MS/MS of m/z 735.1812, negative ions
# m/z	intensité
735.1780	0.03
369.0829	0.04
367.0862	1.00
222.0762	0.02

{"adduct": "[2M-H]-", "formula": "C17H18ClFN2O4", "precursor_ion": "C34H35Cl2F2N4O8-", "rdbe": "9", "smiles": "O=C(O)CC1CC(NC(=O)C2CC(=O)N(c3ccc(Cl)c(F)c3)C2)C1", "name": "2-{3-[1-(4-chloro-3-fluorophenyl)-5-oxopyrrolidine-3-amido]cyclobutyl}acetic acid", "instrument": "Bruker timsTOF Pro 2", "collision_energy": "20 eV", "ccs": "270.9"}
